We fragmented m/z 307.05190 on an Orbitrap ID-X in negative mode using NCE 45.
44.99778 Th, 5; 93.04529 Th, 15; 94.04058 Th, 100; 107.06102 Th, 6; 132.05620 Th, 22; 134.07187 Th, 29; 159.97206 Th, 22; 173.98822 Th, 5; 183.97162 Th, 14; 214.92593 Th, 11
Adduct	[M-H]-
Neutral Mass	308.0596
Formula	C14H14Cl2N4
Smiles	Clc1ccc(N2CCC(Nc3cnccn3)C2)cc1Cl
